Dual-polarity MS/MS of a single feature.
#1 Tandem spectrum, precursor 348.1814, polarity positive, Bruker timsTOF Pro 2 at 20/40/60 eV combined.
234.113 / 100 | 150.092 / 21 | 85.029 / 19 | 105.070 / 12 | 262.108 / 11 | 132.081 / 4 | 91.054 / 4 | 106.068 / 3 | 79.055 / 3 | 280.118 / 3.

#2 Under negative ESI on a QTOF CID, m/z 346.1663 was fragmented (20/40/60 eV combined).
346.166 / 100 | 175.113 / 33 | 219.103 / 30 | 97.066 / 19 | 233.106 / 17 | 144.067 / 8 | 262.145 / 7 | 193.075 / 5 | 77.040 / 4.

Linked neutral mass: 347.1741 from 348.1814 as [M+H]+, 347.1736 from 346.1663 as [M-H]-
FORMULA: C19H25NO5
FRAGMENTS: from the [M+H]+ precursor, 262.108 C14H16NO4+, 234.113 C13H16NO3+, 150.092 C9H12NO+, 105.070 C8H9+, 85.029 C4H5O2+
SMILES: O=C(O)CC1CN(C(=O)C(OC2CCCC2)c2ccccc2)CCO1
